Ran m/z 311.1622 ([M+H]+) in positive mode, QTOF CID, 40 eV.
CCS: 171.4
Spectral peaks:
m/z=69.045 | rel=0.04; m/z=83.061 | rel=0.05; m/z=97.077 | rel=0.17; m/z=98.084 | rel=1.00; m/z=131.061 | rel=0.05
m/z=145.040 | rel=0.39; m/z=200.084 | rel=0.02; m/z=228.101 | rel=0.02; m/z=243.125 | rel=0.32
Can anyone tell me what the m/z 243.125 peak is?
C13H15N4O+
Loss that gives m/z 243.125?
C3H4N2
Write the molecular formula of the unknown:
C16H18N6O
Double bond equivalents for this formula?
11
Candidate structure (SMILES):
CN1CCN(C(=O)c2n[nH]c3ccccc23)CC1c1ncc[nH]1
Name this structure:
3-[3-(1H-imidazol-2-yl)-4-methylpiperazine-1-carbonyl]-1H-indazole
